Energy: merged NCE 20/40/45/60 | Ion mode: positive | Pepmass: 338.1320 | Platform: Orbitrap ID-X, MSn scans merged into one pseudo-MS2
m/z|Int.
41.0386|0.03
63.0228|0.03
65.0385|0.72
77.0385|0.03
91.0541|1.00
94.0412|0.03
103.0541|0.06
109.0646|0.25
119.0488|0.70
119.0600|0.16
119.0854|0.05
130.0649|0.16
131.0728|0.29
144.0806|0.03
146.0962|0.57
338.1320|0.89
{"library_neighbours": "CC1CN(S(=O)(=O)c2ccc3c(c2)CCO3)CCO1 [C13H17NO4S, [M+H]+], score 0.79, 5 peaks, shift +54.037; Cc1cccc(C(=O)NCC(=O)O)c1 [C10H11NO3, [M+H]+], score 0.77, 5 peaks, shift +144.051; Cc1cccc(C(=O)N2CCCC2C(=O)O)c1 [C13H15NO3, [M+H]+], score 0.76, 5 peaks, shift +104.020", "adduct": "[M+H]+", "candidate_formulas": "C10H23Cl2F2N5O (-0.1 ppm), C9H23ClF2N5O2P (+0.4 ppm), C19H19N3OS (-0.5 ppm), C8H19ClF3N7O2 (+1.9 ppm), C14H14F3N7 (-4.6 ppm); 28 CHNOPSFCl formulas within 5 ppm", "formula": "C19H19N3OS", "precursor_ion": "C19H20N3OS+", "fragments": "119.0854 C9H11+, 119.0488 C8H7O+, 103.0541 C8H7+, 91.0541 C7H7+, 77.0385 C6H5+", "rdbe": "12", "smiles": "N(C(=O)c1cccc(C)c1)c1nnc(-c2c(C)cc(C)cc2C)s1"}
